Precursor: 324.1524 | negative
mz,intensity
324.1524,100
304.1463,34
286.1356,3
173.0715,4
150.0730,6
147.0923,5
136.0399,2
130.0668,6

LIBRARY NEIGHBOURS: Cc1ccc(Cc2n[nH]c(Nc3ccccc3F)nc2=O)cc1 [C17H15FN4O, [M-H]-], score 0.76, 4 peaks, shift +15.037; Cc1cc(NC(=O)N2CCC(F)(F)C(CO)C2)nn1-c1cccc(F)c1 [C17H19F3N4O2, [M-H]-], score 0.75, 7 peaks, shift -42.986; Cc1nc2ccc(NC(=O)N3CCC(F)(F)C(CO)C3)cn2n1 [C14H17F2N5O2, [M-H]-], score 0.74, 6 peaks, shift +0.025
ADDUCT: [M-H]-
NEUTRAL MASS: 325.1602
CANDIDATE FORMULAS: C21H24ClN (-0.2 ppm), C10H23N5O7 (-0.2 ppm), C16H21F2N3O2 (-1.6 ppm), C17H25FNO2P (-3.1 ppm), C9H21F2N9S (-3.7 ppm); 16 CHNOPSFCl formulas within 5 ppm
FORMULA: C16H21F2N3O2
NEUTRAL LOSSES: FH (hydrogen fluoride) to 304.1463
SMILES: O=C(Nc1cnc2c(c1)CCCC2)N1CCC(F)(F)C(CO)C1
INSTRUMENT: Orbitrap ID-X
COLLISION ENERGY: 20% (normalized)
